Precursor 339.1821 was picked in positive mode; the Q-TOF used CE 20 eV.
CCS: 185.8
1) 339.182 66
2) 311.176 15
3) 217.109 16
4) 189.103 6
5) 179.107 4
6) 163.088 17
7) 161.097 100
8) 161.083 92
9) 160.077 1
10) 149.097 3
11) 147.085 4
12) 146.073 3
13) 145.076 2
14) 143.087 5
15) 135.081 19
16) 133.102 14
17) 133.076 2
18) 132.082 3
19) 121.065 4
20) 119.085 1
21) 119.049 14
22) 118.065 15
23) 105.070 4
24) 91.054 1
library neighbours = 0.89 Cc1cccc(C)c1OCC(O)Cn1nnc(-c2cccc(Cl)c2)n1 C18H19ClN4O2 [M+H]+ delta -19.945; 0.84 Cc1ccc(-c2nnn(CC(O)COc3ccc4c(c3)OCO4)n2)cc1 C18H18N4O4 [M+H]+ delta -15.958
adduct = [M+H]+
candidate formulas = C14H25F3N4S (-1.1 ppm), C19H22N4O2 (+1.6 ppm), C19H30OS2 (+3.0 ppm), C11H26N6O4S (+3.5 ppm); 38 CHNOPSFCl formulas within 10 ppm
formula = C19H22N4O2
fragments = 217.109 C11H13N4O+, 179.107 C11H15O2+, 161.097 C11H13O+, 161.083 C8H9N4+, 143.087 C11H11+, 135.081 C9H11O+, 133.102 C10H13+, 119.049 C8H7O+
rdbe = 11
smiles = Cc1ccc(-c2nnn(CC(O)COc3ccc(C)cc3C)n2)cc1
